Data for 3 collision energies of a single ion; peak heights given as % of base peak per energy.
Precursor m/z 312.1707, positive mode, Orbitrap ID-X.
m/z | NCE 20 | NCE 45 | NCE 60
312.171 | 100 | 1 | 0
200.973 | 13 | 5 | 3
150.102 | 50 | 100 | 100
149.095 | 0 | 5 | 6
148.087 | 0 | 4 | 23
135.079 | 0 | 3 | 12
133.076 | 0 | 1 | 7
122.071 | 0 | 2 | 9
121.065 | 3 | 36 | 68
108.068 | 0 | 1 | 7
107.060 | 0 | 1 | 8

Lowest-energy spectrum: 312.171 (C18H22N3O2+) on top. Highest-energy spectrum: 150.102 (C8H12N3+) on top.
- The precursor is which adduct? [M+H]+
- Major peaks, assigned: 150.102 C8H12N3+; 148.087 C8H10N3+; 135.079 C7H9N3+; 121.065 C8H9O+
- Formula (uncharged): C18H21N3O2
- Identify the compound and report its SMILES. COc1ccc(CCC(=O)N2CCNc3ncc(C)cc32)cc1
